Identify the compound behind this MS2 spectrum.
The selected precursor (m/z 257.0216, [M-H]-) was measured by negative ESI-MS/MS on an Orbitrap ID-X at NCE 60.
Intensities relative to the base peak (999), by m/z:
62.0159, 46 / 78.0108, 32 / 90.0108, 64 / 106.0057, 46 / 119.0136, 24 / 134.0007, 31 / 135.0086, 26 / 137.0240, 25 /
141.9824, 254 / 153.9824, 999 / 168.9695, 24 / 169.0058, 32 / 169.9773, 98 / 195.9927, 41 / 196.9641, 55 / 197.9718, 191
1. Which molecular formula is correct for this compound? C11H11ClO5
2. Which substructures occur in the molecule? lactone; phenol; alcohol; methoxy; benzene ring; aryl chloride
3. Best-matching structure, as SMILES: COc1cc2c(c(O)c1Cl)C(=O)OC(C)C2O
4. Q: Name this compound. 4-hydroxy-6-methoxy-7-chloromellein
